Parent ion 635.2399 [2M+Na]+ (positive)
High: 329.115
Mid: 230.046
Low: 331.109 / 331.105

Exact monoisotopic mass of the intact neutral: 306.1249. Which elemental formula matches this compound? C12H22N2O5S. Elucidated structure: CC(C)N(CC(=O)O)C(=O)C1CCN(S(C)(=O)=O)CC1. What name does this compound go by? 2-[1-(1-methanesulfonylpiperidin-4-yl)-N-(propan-2-yl)formamido]acetic acid. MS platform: Bruker timsTOF Pro 2. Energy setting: 20/40/60 eV combined. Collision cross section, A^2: 237.3.
